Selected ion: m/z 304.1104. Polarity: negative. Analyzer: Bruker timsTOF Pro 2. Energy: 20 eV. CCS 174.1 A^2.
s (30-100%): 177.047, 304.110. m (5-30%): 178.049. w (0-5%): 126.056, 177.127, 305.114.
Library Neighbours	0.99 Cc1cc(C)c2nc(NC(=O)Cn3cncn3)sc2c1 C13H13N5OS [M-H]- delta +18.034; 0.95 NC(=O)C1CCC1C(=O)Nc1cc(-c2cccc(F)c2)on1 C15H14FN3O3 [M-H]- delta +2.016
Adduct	[M-H]-
Neutral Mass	305.1176
Formula	C15H16FN3O3
Smiles	NC(=O)CCCCC(=O)Nc1nc(-c2ccccc2F)co1
Name	N'-[4-(2-fluorophenyl)-1,3-oxazol-2-yl]hexanediamide
